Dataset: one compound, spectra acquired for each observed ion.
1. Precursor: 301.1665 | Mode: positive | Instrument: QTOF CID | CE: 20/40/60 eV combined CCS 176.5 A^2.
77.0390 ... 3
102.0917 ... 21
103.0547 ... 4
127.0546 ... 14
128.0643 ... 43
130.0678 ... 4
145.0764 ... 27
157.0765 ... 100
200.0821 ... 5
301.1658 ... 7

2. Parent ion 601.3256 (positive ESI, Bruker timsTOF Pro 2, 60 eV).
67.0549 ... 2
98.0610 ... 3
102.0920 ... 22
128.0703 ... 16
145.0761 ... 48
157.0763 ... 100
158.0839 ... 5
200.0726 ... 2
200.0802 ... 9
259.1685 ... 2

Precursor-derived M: 300.1592 from 301.1665 as [M+H]+; 300.1592 from 601.3256 as [2M+H]+.
Predicted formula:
C16H20N4O2
Which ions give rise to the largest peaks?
from the [M+H]+ precursor, 200.0821 C11H10N3O+; 157.0765 C10H9N2+; 145.0764 C9H9N2+; 102.0917 C5H12NO+
SMILES:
CC1CN(C(=O)NCc2ccc(-c3ccn[nH]3)cc2)CCO1
